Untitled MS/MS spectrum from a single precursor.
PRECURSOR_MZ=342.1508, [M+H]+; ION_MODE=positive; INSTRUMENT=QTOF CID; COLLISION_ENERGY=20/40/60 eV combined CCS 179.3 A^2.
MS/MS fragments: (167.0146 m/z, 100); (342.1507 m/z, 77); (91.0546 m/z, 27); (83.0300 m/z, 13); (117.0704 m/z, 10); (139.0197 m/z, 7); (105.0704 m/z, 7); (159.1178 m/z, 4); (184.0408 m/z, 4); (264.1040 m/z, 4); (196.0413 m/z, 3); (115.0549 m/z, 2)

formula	C20H20FNO3
groups	carboxylic acid; amide; benzene ring; piperidine; aryl fluoride
smiles	CC1(c2ccccc2)CCCN(C(=O)c2ccc(C(=O)O)cc2F)C1
